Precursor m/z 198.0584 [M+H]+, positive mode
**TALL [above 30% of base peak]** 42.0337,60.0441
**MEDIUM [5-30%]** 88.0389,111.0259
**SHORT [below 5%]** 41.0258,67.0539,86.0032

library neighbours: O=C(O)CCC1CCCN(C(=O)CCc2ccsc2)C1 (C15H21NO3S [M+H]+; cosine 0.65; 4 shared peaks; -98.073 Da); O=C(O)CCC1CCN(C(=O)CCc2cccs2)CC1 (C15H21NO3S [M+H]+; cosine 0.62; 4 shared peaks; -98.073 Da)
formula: C9H11NO2S
smiles: c12sccc1CN(CC(=O)O)CC2
instrument: Orbitrap ID-X
collision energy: 60% (normalized)
